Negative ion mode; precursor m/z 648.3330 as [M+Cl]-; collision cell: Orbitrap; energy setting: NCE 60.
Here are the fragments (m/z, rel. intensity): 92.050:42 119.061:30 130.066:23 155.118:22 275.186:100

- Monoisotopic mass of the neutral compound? 613.3628
- Suggest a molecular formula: C36H47N5O4
- State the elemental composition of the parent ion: C36H47ClN5O4-
- Enter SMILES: CC(C)(C)NC(=O)C1CN(Cc2cccnc2)CCN1CC(O)CC(Cc1ccccc1)C(=O)NC1c2ccccc2CC1O
- So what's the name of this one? indinavir
